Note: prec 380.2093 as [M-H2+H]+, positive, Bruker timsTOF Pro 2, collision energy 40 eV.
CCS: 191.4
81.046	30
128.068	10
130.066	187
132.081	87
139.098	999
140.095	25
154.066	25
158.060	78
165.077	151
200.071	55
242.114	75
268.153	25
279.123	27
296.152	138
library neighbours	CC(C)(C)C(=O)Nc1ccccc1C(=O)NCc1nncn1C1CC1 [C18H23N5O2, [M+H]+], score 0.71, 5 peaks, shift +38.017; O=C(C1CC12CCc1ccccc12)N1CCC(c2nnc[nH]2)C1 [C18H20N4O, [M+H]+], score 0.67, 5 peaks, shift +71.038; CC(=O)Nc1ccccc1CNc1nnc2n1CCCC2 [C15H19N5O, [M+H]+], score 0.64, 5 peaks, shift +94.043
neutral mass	381.2165
candidate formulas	C19H32N3O3P (-1.2 ppm), C17H35NO6S (-2.2 ppm), C21H27N5O2 (+3.1 ppm), C16H25F2N9 (-6.4 ppm), C15H32FN5O3S (-8.7 ppm); 36 CHNOPSFCl formulas within 10 ppm
formula	C21H27N5O2
fragments	165.077 C7H9N4O+, 139.098 C6H11N4+, 130.066 C9H8N+
smiles	Cc1nnc(NC(=O)C2Cc3ccccc3CN2C(=O)CC(C)C)n1C1CC1
